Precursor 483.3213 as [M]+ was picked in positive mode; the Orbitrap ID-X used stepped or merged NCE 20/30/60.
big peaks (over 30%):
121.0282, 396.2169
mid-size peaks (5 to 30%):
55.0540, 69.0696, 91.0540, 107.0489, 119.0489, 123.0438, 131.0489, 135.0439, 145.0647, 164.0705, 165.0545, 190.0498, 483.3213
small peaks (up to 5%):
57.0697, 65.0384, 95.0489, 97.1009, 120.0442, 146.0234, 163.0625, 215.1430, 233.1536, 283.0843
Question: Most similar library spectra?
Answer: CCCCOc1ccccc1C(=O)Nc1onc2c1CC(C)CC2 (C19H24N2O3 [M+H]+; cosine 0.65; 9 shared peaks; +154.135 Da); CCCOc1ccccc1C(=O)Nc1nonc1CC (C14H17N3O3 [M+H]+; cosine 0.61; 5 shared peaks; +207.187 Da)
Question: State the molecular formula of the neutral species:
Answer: C29H43N2O4+
Question: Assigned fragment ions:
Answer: 396.2169 C24H30NO4+, 121.0282 C7H5O2+, 107.0489 C7H7O+
Question: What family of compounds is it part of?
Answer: Anilides
Question: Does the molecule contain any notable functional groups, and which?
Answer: ester, amide, quaternary ammonium, benzene ring, long alkyl chain
Question: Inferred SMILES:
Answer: CCCCCCCCOc1ccccc1C(=O)Nc1ccc(C(=O)OCC[N+](C)(CC)CC)cc1
Question: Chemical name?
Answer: Otilonium
